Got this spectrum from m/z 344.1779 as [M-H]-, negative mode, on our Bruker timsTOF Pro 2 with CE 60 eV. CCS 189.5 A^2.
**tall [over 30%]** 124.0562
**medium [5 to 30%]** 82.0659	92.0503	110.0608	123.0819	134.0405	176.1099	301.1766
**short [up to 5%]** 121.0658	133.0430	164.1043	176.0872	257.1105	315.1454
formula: C19H24FN3O2
smiles: c1cc(N2CCCC(N3C(=O)NC4(CCCC4)C3=O)C2)c(C)cc1F
